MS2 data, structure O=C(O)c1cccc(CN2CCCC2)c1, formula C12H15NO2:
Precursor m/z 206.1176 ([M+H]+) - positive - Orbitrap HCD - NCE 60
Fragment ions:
strong (>30%): 79.0539 [C6H7+] 135.0438 [C8H7O2+]
medium (5-30%): 65.0383 [C5H5+] 70.0648 [C4H8N+] 77.0383 [C6H5+] 89.0383 [C7H5+] 91.0539 [C7H7+] 95.0488 [C6H7O+] 107.0488 [C7H7O+]
weak (<5%): 117.0332 [C8H5O+]
